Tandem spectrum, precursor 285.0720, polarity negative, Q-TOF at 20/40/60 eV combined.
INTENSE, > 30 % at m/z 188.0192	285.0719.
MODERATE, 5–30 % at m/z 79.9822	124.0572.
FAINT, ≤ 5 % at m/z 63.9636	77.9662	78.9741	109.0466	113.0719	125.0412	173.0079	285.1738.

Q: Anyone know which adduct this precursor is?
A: [M-H]-
Q: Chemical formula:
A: C12H15FN2O3S
Q: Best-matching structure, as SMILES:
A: Cc1cc(S(=O)(=O)NC2CCC(=O)NC2)ccc1F
